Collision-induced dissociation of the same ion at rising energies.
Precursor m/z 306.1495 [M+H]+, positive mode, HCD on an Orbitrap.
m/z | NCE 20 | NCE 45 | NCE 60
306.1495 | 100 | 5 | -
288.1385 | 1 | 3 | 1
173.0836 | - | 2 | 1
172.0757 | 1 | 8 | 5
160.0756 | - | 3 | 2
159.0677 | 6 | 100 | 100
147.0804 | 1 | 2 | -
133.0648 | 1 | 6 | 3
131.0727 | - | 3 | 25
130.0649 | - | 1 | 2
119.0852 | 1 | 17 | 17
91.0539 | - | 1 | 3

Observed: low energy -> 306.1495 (C20H20NO2+) base peak; high energy -> 159.0677 (C10H9NO+) base peak.
{"formula": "C20H19NO2", "smiles": "c1cc(C)c(C)cc1C(=O)COc1cccc2ccc(C)nc12"}
